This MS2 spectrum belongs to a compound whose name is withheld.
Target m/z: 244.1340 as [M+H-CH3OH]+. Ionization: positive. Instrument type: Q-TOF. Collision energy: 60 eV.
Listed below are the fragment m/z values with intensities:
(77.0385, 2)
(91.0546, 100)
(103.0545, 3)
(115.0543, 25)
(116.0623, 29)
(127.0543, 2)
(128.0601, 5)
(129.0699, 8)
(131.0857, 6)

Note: [M+H-CH3OH]+ assumed; M = 244.1340 + 31.0189 = 275.1529 Da.
Accurate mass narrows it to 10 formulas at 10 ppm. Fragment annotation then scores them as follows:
C16H21NO3 +2.9 ppm, 97%
C10H22N5O2P +6.6 ppm, 83%
C9H18FN7O2 +8.5 ppm, 97%
Coverage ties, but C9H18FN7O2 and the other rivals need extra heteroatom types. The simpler C16H21NO3 is right (+2.9 ppm; RDBE 7).
Peak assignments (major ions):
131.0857 C10H11+, loss of C5H7NO2
129.0699 C10H9+, loss of C5H9NO2
116.0623 C9H8+, loss of C6H10NO2
115.0543 C9H7+, loss of C6H11NO2
103.0545 C8H7+, loss of C7H11NO2
91.0546 C7H7+, loss of C8H11NO2
Cleaved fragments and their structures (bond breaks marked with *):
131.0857 *C1(c2ccccc2C)CC1
129.0699 *C1(c2ccccc2C)CC1
116.0623 *c1ccccc1C1(*)CC1
115.0543 *c1ccccc1C1(*)CC1
The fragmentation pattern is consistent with COC(=O)CC(C)NC(=O)C1(c2ccccc2C)CC1, formula C16H21NO3.
